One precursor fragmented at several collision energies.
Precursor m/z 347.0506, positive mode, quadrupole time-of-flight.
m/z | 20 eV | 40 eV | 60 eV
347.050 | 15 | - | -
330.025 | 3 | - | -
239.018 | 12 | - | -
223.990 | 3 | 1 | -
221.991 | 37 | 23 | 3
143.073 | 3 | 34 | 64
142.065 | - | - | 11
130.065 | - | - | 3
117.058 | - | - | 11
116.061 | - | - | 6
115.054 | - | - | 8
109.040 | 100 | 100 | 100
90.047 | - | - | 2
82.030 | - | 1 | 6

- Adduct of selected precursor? [M+H]+
- Which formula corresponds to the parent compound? C15H15BrN4O
- Best-matching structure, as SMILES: c1(Br)ccc2[nH]cc(CCNC(=O)c3cn[nH]c3C)c2c1
